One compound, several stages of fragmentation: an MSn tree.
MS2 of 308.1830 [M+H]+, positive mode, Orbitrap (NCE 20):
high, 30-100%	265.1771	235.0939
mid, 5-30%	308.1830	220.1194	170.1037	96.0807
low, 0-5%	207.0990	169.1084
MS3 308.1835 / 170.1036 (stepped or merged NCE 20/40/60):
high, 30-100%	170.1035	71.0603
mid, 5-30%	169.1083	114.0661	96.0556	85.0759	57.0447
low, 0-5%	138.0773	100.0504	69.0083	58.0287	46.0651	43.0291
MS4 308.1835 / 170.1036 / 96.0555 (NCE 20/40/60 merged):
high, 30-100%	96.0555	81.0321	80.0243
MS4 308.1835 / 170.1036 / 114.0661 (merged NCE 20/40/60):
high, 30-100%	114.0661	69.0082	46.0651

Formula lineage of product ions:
C13H22N7O2+, minus C7H10N2O gives C6H12N5O+, minus C2H6N2O gives C4H6N3+
C13H22N7O2+, minus C7H10N2O gives C6H12N5O+, minus C2H4N2 gives C4H8N3O+
{"formula": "C13H21N7O2", "smiles": "N(C)(C)c1nc(OC)nc(N(C#N)CC(=O)N(CC)CC)n1"}
